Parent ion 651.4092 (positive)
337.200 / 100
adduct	[2M+Na]+
formula	C18H26N4O
fragments	337.200 C18H26N4NaO+
instrument	Bruker timsTOF Pro 2
collision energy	40 eV
ccs	246.1
